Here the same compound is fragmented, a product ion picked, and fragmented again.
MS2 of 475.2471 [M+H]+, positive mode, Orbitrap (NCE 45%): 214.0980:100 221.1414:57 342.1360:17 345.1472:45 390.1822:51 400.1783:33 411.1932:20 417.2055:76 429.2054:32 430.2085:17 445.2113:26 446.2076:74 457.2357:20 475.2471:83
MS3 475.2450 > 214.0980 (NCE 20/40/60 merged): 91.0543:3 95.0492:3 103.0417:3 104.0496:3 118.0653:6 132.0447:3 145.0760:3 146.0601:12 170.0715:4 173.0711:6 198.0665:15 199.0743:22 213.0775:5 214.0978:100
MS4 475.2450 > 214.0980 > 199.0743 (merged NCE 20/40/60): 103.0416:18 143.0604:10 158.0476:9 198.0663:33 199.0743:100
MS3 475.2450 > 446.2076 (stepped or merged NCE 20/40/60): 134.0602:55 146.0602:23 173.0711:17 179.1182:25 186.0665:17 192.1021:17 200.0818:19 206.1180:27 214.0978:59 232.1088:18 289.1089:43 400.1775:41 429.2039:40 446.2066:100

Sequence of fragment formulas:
C26H31N6O3+ -(C14H19N3O2)-> C12H12N3O+ -(CH3)-> C11H9N3O+
C26H31N6O3+ -(C2H5)-> C24H26N6O3+
What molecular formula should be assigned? C26H30N6O3
What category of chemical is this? Phenylpiperidines
Inferred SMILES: c1(N2CCC(O)CC2)ccc(Nc2ncc3c(n2)N(C)c2ccccc2C(=O)N3C)c(OCC)c1
State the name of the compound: XMD8-92
